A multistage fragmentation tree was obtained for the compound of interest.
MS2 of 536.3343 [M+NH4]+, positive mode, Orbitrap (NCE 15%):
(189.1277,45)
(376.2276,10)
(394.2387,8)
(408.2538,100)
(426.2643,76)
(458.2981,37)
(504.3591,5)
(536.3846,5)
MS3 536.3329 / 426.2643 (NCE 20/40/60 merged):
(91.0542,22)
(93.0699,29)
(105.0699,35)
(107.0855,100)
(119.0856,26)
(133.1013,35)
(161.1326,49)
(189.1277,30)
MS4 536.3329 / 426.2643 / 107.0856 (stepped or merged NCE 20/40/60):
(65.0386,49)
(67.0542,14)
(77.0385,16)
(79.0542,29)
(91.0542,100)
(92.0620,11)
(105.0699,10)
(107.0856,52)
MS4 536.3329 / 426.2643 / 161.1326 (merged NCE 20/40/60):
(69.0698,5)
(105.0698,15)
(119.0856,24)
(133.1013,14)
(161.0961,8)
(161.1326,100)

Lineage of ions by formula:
C28H46N3O7+, minus C2H10N2O3 gives C26H36NO4+
formula	C28H42N2O7
class	Phenylpropanoids and polyketides / Macrolactams
smiles	COC1CCC=C(C)C(=O)Nc2cc(O)cc(c2)CC(C)CC(OC)C(O)C(C)C=C(C)C1OC(N)=O
